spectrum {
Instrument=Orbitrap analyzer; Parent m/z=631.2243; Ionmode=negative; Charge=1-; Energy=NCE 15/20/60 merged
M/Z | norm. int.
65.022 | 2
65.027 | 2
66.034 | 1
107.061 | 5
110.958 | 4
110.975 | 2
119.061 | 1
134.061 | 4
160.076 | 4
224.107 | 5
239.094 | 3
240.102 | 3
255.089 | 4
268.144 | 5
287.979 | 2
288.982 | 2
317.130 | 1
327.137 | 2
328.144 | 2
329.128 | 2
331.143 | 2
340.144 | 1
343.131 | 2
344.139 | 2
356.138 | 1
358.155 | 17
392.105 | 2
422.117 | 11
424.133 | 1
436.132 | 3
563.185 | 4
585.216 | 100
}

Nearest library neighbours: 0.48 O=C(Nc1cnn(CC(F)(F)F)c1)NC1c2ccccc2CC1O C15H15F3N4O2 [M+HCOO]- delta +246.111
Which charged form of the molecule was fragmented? [M+HCOO]-
Neutral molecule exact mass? 586.2250
Give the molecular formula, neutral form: C32H34N4O5S
Annotate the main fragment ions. 585.216 C32H33N4O5S-, 422.117 C22H20N3O4S-, 268.144 C16H18N3O-, 160.076 C10H10NO-, 134.061 C8H8NO-, 107.061 C6H7N2-
Neutral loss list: CH2O2 (formic acid from the adduct) to 585.216
Known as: Orexin 2 Receptor Agonist
Inferred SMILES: COc1ccc(-c2cccc(C(=O)N(C)C)c2)cc1S(=O)(=O)Nc1cccc(NCCNC(=O)c2cccc(C)c2)c1
